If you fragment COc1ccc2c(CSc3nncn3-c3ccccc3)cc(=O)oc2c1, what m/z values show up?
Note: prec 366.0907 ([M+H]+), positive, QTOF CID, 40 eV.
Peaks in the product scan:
#m/z|height|label
146.072|100|C8H8N3+
221.027|76|C11H9O3S+
193.032|65|C10H9O2S+
176.028|57|C8H6N3S+
165.038|33|C9H9OS+
161.060|27|C10H9O2+
179.017|25|C9H7O2S+
150.014|18|
